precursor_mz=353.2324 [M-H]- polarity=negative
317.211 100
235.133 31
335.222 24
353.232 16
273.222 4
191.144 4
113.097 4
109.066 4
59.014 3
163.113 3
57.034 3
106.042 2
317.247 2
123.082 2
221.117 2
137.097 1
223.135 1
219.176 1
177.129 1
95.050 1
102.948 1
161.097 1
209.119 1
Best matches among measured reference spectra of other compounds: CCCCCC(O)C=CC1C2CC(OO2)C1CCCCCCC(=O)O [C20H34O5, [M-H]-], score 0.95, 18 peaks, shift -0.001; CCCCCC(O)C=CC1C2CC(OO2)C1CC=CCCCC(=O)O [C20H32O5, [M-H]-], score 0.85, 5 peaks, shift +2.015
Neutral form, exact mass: 354.2406
So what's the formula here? C20H34O5
Chemical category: Lipids and lipid-like molecules > Fatty Acyls
Substructures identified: carboxylic acid, ketone, alcohol
Candidate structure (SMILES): CCCCCC(O)C=CC1C(O)CC(=O)C1CCCCCCC(=O)O
Name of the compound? alprostadil
Found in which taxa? Larix sibirica, Homo sapiens
Instrument: Orbitrap ID-X
Energy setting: NCE 15/20/60 merged
